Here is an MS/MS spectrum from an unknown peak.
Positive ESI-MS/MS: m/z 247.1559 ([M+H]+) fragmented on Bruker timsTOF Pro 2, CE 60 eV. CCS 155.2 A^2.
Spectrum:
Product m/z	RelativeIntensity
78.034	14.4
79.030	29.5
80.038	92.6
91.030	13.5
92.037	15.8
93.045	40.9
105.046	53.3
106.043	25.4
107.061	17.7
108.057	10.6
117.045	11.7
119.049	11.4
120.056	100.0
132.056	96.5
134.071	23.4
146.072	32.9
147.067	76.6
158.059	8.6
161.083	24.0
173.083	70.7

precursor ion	C13H19N4O+
formula	C13H18N4O
name	N-(2-methoxyethyl)-2-methyl-N-(prop-2-en-1-yl)pyrazolo[1,5-a]pyrazin-4-amine
smiles	n12ccnc(N(CC=C)CCOC)c1cc(C)n2
